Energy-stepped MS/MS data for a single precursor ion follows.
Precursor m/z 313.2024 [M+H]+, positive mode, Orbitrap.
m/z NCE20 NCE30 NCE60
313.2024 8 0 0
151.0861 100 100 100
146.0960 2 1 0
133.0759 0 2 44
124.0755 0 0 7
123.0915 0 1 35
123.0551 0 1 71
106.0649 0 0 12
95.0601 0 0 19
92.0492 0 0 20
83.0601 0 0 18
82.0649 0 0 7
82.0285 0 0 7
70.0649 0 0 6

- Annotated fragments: 151.0861 C8H11N2O+, 133.0759 C8H9N2+, 123.0915 C7H11N2+, 106.0649 C7H8N+, 95.0601 C5H7N2+, 92.0492 C6H6N+, 83.0601 C4H7N2+
- Molecular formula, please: C18H24N4O
- Tentative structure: CC(C)c1nn(C)cc1C(=O)N1CC(N)C(c2ccccc2)C1
